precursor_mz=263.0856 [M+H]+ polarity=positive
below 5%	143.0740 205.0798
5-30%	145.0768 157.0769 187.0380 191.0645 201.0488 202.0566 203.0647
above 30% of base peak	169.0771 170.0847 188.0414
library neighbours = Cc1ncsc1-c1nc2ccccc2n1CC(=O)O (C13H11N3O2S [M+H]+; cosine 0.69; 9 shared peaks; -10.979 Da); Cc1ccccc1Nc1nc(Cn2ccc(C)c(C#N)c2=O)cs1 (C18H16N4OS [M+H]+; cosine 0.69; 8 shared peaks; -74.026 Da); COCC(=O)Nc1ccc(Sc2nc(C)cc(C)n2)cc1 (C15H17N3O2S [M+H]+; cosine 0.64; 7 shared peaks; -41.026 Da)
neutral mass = 262.0776
candidate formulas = C13H14N2O2S (+2.8 ppm), C18H11FO (-4.1 ppm), C10H18ClF3S (+5.1 ppm); 32 CHNOPSFCl formulas within 10 ppm
formula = C13H14N2O2S
fragments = 205.0798 C11H13N2S+; 203.0647 C11H11N2S+; 202.0566 C11H10N2S+; 201.0488 C11H9N2S+; 191.0645 C10H11N2S+; 188.0414 C10H8N2S+
groups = amide; methoxy; pyridine; thiophene
smiles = c1(-c2csc(C)c2)ncccc1NC(=O)COC
instrument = Bruker timsTOF Pro 2
collision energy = 40 eV
ccs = 156.7
